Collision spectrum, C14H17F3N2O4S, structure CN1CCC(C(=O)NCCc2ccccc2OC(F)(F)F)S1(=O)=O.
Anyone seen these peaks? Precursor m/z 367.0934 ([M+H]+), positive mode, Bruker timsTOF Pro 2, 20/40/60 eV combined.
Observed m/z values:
[mz=77.040 | rel_int=10 / mz=82.066 | rel_int=6 | assignment=C5H8N+ / mz=84.082 | rel_int=4 | assignment=C5H10N+ / mz=98.061 | rel_int=4 | assignment=C5H8NO+ / mz=103.055 | rel_int=49 / mz=121.066 | rel_int=2 / mz=123.061 | rel_int=13 / mz=149.041 | rel_int=6 / mz=166.067 | rel_int=11 / mz=169.047 | rel_int=5 / mz=179.049 | rel_int=9 / mz=189.053 | rel_int=72 | assignment=C9H8F3O+ / mz=206.079 | rel_int=5 | assignment=C9H11F3NO+ / mz=256.095 | rel_int=8 | assignment=C13H13F3NO+ / mz=260.090 | rel_int=3 | assignment=C12H13F3NO2+ / mz=287.137 | rel_int=100 | assignment=C14H18F3N2O+ / mz=303.133 | rel_int=8 | assignment=C14H18F3N2O2+ / mz=367.094 | rel_int=50 | assignment=C14H18F3N2O4S+]
